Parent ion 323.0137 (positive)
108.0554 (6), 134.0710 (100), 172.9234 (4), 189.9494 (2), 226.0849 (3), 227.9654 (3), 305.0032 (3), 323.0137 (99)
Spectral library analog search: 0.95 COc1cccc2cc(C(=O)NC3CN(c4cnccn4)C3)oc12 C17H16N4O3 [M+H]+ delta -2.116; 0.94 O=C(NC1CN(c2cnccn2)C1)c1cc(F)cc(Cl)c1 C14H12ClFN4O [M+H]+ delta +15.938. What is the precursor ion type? [M+H]+. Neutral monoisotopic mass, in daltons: 322.0065. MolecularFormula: C12H11BrN4O2. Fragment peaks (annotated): 172.9234 C5H2BrO2+, 134.0710 C7H8N3+, 108.0554 C5H6N3+. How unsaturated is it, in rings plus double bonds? 9. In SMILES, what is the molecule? O=C(NC1CN(c2cnccn2)C1)c1ccc(Br)o1. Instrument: Orbitrap ID-X. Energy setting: NCE 20%.
